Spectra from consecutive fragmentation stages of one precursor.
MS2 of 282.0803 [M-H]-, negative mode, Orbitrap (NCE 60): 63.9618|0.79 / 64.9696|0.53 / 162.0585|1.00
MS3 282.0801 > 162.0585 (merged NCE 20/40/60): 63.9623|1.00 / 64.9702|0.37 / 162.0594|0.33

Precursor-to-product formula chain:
C13H16NO4S- -(C7H4O2)-> C6H12NO2S-
FORMULA: C13H17NO4S
SMILES: C1CCCCCN1S(=O)(=O)c1cccc(C(=O)O)c1
